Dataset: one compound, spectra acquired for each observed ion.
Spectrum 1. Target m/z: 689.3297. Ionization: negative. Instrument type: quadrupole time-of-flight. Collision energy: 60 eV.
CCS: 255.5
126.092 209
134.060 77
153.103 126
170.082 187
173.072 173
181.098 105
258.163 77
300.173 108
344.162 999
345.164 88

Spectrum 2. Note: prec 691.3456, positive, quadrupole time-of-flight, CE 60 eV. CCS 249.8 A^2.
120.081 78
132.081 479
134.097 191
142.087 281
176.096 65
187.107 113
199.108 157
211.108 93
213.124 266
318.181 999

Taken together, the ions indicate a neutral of 345.1685 from 689.3297 as [2M-H]-, 345.1692 from 691.3456 as [2M+H]+.
Q: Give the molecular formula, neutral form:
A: C18H23N3O4
Q: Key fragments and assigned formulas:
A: from the [2M-H]- precursor, 344.162 C18H22N3O4-; 173.072 C10H9N2O-; 170.082 C8H12NO3-; 153.103 C8H13N2O-; 126.092 C7H12NO-
Q: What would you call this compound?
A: 2-[2-oxo-3-(3-oxo-4-phenylpiperazin-1-yl)azepan-1-yl]acetic acid
Q: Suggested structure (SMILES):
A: C1CN(c2ccccc2)C(=O)CN1C1CCCCN(CC(=O)O)C1=O
